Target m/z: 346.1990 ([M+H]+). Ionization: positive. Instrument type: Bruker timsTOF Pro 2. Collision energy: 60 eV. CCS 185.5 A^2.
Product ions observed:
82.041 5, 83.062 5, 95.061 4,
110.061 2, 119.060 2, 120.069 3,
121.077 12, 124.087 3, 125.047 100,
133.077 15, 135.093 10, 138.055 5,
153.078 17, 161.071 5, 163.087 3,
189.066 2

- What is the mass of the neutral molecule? 345.1913
- Which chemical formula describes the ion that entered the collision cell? C16H24N7O2+
- Annotate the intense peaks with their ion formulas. 153.078 C6H9N4O+; 138.055 C7H8NO2+; 135.093 C8H11N2+; 133.077 C8H9N2+; 125.047 C4H5N4O+; 121.077 C7H9N2+; 83.062 C4H7N2+; 82.041 C3H4N3+
- Fragment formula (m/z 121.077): C7H9N2+
- From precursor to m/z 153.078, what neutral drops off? C10H15N3O
- Which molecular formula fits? C16H23N7O2
- What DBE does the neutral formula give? 9
- Detected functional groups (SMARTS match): amide, lactam, imidazole
- Give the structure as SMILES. C(=O)(Nc1nc(C)nn1CC)C1CCC(=O)N(C)C1c1nccn1C
